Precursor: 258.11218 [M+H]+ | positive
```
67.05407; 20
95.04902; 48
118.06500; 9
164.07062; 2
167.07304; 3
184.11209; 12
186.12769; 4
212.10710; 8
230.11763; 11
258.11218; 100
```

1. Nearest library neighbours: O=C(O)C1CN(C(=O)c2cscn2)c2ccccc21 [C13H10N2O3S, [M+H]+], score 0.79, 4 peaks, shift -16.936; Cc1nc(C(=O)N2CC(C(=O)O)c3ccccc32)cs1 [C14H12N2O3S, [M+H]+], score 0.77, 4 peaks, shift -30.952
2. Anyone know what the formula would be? C15H15NO3
3. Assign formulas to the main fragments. 184.11209 C13H14N+, 95.04902 C6H7O+, 67.05407 C5H7+
4. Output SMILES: O=C(O)C1CN(C(=O)C2CC23CC3)c2ccccc21
5. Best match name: 1-{spiro[2.2]pentane-1-carbonyl}-2,3-dihydro-1H-indole-3-carboxylic acid
6. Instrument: Orbitrap ID-X
7. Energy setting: 20% (normalized)
